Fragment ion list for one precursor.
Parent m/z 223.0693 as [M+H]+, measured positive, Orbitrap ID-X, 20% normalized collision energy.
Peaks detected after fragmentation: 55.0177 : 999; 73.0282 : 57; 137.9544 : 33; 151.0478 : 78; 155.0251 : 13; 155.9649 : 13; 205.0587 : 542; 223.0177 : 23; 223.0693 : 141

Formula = C8H9F3N2O2
Smiles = c1c(C(F)(F)F)nn(CCC(=O)O)c1C
